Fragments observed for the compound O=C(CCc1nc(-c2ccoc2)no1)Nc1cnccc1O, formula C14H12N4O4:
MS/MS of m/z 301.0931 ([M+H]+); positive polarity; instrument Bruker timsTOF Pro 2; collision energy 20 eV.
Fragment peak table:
111.056/100 C5H7N2O+
135.056/4 C7H7N2O+
147.056/2 C8H7N2O+
163.051/18 C8H7N2O2+
191.046/12 C9H7N2O3+
193.061/6 C9H9N2O3+
283.083/8 C14H11N4O3+
301.094/6 C14H13N4O4+
